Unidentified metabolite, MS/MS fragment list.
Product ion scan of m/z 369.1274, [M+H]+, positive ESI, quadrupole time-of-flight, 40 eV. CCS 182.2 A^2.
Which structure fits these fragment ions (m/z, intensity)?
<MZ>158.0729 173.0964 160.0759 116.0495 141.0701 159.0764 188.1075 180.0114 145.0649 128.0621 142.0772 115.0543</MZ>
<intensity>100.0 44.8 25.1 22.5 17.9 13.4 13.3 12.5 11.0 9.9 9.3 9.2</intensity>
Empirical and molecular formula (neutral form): C20H20N2O3S
Proposed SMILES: c1(C)cccc(S(=O)(=O)N2Cc3ccc(OC)cc3C3(CC3)C2)c1C#N
